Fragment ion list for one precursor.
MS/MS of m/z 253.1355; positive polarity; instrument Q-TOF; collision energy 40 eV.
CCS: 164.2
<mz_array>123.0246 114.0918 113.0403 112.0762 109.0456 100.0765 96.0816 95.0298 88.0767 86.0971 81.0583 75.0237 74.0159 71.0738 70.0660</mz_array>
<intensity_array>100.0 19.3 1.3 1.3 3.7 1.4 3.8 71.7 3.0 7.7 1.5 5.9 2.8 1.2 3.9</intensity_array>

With [M+H]+ as the ion type, we get M = 253.1355 - 1.0073 = 252.1282.
Accurate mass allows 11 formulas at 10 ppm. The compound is C13H17FN2O2 (+3.2 ppm, 6 rings plus double bonds).
Sub-formulas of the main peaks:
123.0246 C7H4FO+, loss of C6H14N2O
114.0918 C6H12NO+, loss of C7H6FNO
109.0456 C7H6F+, loss of C6H12N2O2; fluorobenzyl
96.0816 C6H10N+, loss of C7H8FNO2
95.0298 C6H4F+, loss of C7H14N2O2
86.0971 C5H12N+, loss of C8H6FNO2
70.0660 C4H8N+, loss of C9H10FNO2
Structure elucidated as CN1CCOC(CNC(=O)c2cccc(F)c2)C1; its formula is C13H17FN2O2.
